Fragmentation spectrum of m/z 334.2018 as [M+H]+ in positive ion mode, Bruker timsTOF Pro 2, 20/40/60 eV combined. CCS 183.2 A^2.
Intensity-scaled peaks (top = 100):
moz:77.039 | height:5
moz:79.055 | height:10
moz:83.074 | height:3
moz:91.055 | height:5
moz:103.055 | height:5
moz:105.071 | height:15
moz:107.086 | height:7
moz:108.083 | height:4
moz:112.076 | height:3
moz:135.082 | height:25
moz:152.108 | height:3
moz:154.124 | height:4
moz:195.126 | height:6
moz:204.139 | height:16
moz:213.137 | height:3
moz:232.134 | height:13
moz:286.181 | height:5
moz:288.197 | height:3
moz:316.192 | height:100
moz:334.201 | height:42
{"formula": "C19H27NO4", "smiles": "CCc1ccc(OCC(=O)N2CCCC2C2COCCC2O)cc1"}
